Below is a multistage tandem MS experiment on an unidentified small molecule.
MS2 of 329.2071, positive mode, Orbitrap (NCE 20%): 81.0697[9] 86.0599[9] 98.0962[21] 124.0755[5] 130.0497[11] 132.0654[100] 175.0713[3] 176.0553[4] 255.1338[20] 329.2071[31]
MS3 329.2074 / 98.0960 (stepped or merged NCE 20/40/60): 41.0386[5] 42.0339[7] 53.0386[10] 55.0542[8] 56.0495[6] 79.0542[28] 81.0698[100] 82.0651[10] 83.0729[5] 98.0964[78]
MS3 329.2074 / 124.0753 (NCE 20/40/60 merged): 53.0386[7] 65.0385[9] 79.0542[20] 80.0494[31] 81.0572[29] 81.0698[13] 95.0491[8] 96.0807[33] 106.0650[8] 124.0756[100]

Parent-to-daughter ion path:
C16H29N2O5+, minus C10H17NO5 gives C6H12N+
C16H29N2O5+, minus C9H19NO4 gives C7H10NO+
{"adduct": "[M+H]+", "formula": "C16H28N2O5", "smiles": "CCCCOC1CC(NC(=O)N2CCOC(C(=O)O)C2)C1(C)C"}
